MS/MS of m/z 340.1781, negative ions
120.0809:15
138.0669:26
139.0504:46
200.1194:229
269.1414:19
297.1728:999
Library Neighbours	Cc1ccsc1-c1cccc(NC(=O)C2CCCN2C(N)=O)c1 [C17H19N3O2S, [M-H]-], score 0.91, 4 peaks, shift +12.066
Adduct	[M-H]-
Neutral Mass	341.1852
Formula	C18H23N5O2
Rdbe	10
Smiles	Cc1cc(C)cc(-n2nc(NC(=O)C3CCCN3C(N)=O)cc2C)c1
Instrument	Bruker timsTOF Pro 2
Collision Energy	stepped 20/40/60 eV
Ccs	197.4
